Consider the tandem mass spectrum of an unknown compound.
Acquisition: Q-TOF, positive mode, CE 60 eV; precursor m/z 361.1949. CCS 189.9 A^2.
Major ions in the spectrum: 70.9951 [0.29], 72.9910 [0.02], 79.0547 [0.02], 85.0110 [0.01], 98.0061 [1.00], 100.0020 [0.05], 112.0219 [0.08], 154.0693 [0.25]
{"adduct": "[M+H]+", "formula": "C20H28N2O2S", "groups": "ester, secondary amine, benzene ring, thiazole", "smiles": "CC(C)(C)OC(=O)C(NCc1csc(C(C)(C)C)n1)c1ccccc1"}
